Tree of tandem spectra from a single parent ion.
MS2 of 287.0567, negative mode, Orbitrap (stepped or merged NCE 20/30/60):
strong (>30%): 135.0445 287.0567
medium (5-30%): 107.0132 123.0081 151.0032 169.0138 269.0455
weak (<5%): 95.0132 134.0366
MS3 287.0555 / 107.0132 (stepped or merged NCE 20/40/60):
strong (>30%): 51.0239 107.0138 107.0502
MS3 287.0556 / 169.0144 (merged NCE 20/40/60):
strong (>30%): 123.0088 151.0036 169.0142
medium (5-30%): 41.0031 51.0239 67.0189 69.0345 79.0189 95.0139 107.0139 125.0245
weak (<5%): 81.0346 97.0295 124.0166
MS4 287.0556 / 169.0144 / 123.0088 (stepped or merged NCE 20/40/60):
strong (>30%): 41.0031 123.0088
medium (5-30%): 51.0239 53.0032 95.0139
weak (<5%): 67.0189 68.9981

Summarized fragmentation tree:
C15H11O6-, minus C9H8O4 gives C6H3O2-
Adduct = [M-H]-
Formula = C15H12O6
Class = Phenylpropanoids and polyketides / Flavonoids
Np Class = Shikimates and Phenylpropanoids / Flavonoids / Flavanones
Smiles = O=C1CC(c2ccc(O)c(O)c2)Oc2c1ccc(O)c2O
Name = Isookanin
